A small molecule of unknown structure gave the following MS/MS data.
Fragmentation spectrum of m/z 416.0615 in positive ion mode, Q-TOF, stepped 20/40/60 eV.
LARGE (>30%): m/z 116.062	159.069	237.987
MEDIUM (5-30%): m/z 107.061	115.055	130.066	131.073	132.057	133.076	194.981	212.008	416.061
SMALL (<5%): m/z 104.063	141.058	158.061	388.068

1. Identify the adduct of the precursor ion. [M+H]+
2. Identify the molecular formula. C19H18BrN3O3
3. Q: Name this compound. 2-(6-bromo-1,2,3,4-tetrahydroisoquinolin-2-yl)-N-(4-acetamidophenyl)-2-oxoacetamide
4. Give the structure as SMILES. CC(=O)Nc1ccc(NC(=O)C(=O)N2CCc3cc(Br)ccc3C2)cc1
